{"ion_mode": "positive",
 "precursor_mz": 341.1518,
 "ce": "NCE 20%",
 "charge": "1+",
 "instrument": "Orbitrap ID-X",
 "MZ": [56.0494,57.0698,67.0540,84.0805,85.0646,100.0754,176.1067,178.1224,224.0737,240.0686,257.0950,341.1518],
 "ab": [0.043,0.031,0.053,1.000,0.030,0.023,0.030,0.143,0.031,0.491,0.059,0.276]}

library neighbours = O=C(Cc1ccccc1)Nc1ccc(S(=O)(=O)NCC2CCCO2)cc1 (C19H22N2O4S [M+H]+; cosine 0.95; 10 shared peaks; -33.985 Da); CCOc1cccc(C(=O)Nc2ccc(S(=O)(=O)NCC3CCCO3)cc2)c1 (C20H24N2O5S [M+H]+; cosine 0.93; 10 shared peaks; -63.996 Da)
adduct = [M+H]+
formula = C16H24N2O4S
fragments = 257.0950 C11H17N2O3S+; 240.0686 C11H14NO3S+; 178.1224 C11H16NO+; 84.0805 C5H10N+; 67.0540 C5H7+
groups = amide, sulfonamide, benzene ring
smiles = CC(C)(C)C(=O)Nc1ccc(S(=O)(=O)NCC2CCCO2)cc1
